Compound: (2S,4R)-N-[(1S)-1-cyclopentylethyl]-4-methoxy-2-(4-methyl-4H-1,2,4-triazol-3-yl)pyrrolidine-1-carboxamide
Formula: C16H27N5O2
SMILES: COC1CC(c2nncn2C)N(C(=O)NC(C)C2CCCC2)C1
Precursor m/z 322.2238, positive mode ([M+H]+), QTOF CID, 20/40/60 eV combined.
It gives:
strong (>30%): 183.125 100.076 84.055
medium (5-30%): 68.049
weak (<5%): 322.224
